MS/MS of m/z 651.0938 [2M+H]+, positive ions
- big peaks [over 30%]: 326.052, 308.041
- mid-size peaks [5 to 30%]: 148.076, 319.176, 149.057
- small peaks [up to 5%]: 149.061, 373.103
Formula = C14H15NO4S2
Smiles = Cc1ccsc1S(=O)(=O)NCCc1ccc(C(=O)O)cc1
Instrument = Bruker timsTOF Pro 2
Collision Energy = 20 eV
Ccs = 232.4
